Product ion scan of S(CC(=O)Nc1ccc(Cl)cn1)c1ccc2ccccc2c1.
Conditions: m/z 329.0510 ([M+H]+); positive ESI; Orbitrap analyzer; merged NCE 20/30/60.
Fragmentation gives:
MINOR (below 5%): 93.0444
INTERMEDIATE (5-30%): 44.9791,128.0133,129.0695,130.0051,141.0211,169.0161,200.9882,311.0407
DOMINANT (above 30% of base peak): 129.0211,173.0418,329.0508
